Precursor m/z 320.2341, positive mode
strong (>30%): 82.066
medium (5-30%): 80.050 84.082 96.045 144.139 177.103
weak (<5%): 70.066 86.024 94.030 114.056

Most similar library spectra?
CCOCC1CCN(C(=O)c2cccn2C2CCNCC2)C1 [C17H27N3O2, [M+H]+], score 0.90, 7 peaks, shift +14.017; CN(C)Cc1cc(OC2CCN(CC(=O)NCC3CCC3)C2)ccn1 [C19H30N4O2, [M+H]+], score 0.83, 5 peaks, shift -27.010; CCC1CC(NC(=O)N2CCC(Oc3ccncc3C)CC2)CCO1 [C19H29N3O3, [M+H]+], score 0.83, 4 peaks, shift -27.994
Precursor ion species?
[M+H]+
Possible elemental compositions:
C11H29N9S (+0.5 ppm), C18H29N3O2 (+2.7 ppm), C17H34ClNO2 (-3.1 ppm), C13H27F2N7 (-8.7 ppm); 10 CHNOPSFCl formulas within 10 ppm
Q: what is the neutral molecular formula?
C18H29N3O2
The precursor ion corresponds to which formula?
C18H30N3O2+
Annotate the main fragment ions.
177.103 C10H13N2O+, 144.139 C8H18NO+, 114.056 C5H8NO2+, 96.045 C5H6NO+, 94.030 C5H4NO+, 84.082 C5H10N+, 82.066 C5H8N+, 80.050 C5H6N+
What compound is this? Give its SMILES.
CC(C)COC1CCN(C(=O)c2cccn2C2CCNCC2)C1
MS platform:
Bruker timsTOF Pro 2
Energy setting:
40 eV
Collision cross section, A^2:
180.0
